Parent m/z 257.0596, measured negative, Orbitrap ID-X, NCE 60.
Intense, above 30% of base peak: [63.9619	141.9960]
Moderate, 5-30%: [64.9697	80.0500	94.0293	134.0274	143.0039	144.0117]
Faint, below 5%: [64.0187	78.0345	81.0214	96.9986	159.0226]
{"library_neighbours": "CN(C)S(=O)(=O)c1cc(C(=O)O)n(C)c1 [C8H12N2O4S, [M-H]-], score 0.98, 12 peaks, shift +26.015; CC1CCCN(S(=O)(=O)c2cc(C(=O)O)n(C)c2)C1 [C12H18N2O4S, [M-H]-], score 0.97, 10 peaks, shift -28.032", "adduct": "[M-H]-", "formula": "C10H14N2O4S", "precursor_ion": "C10H13N2O4S-", "fragments": "144.0117 C5H6NO2S-; 141.9960 C5H4NO2S-; 94.0293 C5H4NO-; 64.9697 HO2S-; 63.9619 O2S-", "groups": "carboxylic acid; sulfonamide; pyrrolidine", "smiles": "Cn1cc(S(=O)(=O)N2CCCC2)cc1C(=O)O"}
